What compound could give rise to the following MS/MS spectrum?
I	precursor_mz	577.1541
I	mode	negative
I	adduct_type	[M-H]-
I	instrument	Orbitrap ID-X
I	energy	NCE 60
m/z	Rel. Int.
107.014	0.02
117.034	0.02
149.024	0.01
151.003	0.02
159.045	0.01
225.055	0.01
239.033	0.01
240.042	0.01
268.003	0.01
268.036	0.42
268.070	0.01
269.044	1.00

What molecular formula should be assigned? C27H30O14
Annotated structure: CC1OC(Oc2ccc(-c3cc(=O)c4c(O)cc(OC5OC(CO)C(O)C(O)C5O)cc4o3)cc2)C(O)C(O)C1O
